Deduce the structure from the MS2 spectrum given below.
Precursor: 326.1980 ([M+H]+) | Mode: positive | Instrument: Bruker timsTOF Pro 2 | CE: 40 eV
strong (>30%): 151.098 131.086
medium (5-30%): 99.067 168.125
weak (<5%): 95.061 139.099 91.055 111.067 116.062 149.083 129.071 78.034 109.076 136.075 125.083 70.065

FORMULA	C18H23N5O
SMILES	Cn1nc(C2CCCN2C(=O)Cc2ccc3c(c2)CCC3)nc1N
